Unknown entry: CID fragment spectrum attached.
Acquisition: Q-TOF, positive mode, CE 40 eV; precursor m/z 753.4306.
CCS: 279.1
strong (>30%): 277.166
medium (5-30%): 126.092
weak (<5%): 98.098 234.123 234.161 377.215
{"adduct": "[2M+H]+", "precursor_ion": "C38H57N8O8+", "formula": "C19H28N4O4", "smiles": "CC1C(C(=O)Nc2cccc(NC(N)=O)c2)CCCN1C(=O)OC(C)(C)C"}
